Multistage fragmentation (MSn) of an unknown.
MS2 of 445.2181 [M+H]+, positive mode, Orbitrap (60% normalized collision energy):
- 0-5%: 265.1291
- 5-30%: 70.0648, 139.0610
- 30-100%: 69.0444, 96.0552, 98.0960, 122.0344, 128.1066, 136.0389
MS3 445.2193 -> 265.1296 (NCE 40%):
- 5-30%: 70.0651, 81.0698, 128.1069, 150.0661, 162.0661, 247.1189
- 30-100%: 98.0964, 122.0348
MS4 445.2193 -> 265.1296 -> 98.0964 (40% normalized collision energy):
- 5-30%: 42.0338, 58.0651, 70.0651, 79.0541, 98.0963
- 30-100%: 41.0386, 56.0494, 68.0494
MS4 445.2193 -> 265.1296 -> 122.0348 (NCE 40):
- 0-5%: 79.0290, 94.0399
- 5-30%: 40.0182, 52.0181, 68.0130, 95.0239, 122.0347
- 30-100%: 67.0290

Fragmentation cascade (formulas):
C21H29N6O5+ -(C9H12N2O2)-> C12H17N4O3+ -(C6H5N3O3)-> C6H12N+
C21H29N6O5+ -(C9H12N2O2)-> C12H17N4O3+ -(C7H13NO2)-> C5H4N3O+
Question: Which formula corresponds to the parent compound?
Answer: C21H28N6O5
Question: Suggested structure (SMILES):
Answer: C(C)C(NC(=O)Nc1cnn(CC(=O)N2CC(C)OC(C)C2)c1)c1cccc([N+](=O)[O-])c1
